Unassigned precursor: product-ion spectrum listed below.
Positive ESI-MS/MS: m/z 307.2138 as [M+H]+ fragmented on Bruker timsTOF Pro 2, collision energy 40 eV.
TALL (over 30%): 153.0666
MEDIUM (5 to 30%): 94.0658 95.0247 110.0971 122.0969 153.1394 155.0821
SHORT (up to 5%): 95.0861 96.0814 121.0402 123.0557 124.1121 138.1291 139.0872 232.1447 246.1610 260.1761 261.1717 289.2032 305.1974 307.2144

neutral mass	306.2056
precursor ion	C16H27N4O2+
formula	C16H26N4O2
rdbe	6
groups	amide; methoxy; tertiary amine; piperidine; pyrrolidine; pyrazole
smiles	COCCn1ccc(C(=O)N2CCCC3(CCN(C)C3)C2)n1
